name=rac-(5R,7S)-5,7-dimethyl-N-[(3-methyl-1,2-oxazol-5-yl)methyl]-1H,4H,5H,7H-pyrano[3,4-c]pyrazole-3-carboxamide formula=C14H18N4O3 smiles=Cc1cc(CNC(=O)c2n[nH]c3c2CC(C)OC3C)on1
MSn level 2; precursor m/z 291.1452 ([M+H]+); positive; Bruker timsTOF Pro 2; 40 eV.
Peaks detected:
67.0179	8	C4H3O+
77.0385	4
80.0498	2	C5H6N+
135.0558	100	C7H7N2O+
179.0823	55	C9H11N2O2+
